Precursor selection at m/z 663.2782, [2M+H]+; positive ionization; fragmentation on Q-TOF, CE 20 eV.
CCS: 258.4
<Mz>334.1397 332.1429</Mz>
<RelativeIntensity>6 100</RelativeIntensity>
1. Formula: C17H21N3O2S
2. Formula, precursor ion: C34H43N6O4S2+
3. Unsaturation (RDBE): 9
